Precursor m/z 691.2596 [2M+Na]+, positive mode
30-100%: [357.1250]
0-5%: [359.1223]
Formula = C17H22N2O3S
Instrument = Bruker timsTOF Pro 2
Collision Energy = 60 eV
Ccs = 256.2
